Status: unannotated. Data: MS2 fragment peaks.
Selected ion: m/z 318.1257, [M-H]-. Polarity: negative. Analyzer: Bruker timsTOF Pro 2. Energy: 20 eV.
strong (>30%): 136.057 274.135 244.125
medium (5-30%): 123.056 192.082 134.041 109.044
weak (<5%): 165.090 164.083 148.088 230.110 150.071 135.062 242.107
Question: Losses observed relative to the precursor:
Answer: CO2 (carbon dioxide) to 274.135
Question: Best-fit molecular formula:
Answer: C16H18FN3O3
Question: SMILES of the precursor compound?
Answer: Cn1cc(C2CN(C(C(=O)O)c3ccc(F)cc3)CCO2)cn1
